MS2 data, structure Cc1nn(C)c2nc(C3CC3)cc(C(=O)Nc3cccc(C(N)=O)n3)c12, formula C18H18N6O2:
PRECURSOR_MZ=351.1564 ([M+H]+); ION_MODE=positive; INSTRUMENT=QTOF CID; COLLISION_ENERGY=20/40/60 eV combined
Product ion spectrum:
strong (>30%): 186.1034 214.0982 351.1571
medium (5-30%): 116.0510 117.0573 143.0690 170.0723 171.0797 306.1356 333.1466 334.1319
weak (<5%): 118.0643 130.0596 142.0657 144.0746 145.0764 168.0692 185.0950 278.1408
